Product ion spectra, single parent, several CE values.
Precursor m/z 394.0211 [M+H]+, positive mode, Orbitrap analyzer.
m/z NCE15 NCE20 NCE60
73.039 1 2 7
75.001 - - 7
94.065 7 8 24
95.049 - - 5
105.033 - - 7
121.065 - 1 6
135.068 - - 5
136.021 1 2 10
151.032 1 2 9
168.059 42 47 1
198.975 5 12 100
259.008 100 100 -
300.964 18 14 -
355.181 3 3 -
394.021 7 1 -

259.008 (C9H12BrN2O2+) dominates at low energy and 198.975 (C8H8BrO+) at high energy.
Formula: C16H16BrN3O2S
Smiles: S=C(NNC(=O)Cc1ccc(OC)c(Br)c1)Nc1ccccc1
